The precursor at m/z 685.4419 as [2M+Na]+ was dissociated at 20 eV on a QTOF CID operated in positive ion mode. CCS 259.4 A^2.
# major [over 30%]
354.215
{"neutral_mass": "331.2260", "formula": "C19H29N3O2"}
